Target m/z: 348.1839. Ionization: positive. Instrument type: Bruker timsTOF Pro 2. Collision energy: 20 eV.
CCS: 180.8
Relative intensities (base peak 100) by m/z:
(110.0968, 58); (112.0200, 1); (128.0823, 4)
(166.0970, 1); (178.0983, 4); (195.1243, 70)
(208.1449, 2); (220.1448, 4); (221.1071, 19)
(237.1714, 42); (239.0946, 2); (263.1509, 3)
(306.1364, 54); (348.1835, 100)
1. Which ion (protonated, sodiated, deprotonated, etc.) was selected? [M+H]+
2. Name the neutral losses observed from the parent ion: C3H6 (propene) to 306.1364
3. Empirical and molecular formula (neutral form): C17H22FN5O2
4. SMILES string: CC(C)n1c(C2C(C3CC3)CCN2C(=O)c2cc(F)c[nH]2)n[nH]c1=O
